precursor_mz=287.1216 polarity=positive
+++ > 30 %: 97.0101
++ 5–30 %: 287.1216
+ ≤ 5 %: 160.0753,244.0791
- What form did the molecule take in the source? [M+H]+
- Monoisotopic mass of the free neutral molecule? 286.1140
- Formula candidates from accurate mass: C11H21F2O4P (-0.8 ppm), C16H18N2OS (+1.2 ppm), C13H19FN2O2S (-2.8 ppm), C14H20FO3P (+3.2 ppm), C11H13F3N6 (-3.7 ppm); 14 CHNOPSFCl formulas within 5 ppm
- Write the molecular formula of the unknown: C16H18N2OS
- Label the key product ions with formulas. 97.0101 C5H5S+
- 2D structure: O=c1cccc2n1CC1CC2CN(Cc2cccs2)C1
- MS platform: Orbitrap ID-X
- CE: 30% (normalized)
